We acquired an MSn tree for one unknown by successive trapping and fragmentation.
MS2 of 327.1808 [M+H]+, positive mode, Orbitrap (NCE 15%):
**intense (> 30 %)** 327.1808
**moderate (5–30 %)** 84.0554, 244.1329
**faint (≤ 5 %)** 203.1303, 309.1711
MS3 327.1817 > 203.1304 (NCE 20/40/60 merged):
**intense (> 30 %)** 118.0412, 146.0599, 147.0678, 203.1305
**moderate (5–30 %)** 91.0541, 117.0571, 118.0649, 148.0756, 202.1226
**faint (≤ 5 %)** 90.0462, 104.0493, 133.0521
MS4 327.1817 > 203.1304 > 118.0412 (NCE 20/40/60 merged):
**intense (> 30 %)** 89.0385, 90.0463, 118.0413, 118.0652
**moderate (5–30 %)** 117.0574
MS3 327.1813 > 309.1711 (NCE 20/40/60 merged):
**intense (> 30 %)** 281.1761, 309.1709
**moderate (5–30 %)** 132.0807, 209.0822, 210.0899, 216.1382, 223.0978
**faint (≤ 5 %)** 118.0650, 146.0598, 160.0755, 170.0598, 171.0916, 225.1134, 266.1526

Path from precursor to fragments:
C18H23N4O2+ -(C5H6N3O)-> C13H17NO+
C18H23N4O2+ -(H2O)-> C18H21N4O+
Anyone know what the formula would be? C18H22N4O2
Connectivity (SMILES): CC(C)CCn1ccc2c(OCC(=O)Nc3ncc[nH]3)cccc21
